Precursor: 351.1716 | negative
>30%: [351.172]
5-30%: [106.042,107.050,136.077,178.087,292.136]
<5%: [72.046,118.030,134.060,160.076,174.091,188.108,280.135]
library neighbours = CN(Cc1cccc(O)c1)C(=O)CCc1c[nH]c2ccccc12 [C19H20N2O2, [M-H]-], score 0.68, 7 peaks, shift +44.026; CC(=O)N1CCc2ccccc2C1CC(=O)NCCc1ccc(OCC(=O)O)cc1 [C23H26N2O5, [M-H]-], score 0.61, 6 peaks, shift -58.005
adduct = [M-H]-
neutral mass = 352.1787
formula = C21H24N2O3
fragments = 292.136 C19H18NO2-; 280.135 C18H18NO2-; 188.108 C12H14NO-; 178.087 C10H12NO2-; 160.076 C10H10NO-; 136.077 C8H10NO-; 107.050 C7H7O-; 106.042 C7H6O-
smiles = CC(=O)N1CCc2ccccc2C1CC(=O)N(C)Cc1cccc(O)c1
instrument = Bruker timsTOF Pro 2
collision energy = stepped 20/40/60 eV
ccs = 184.7
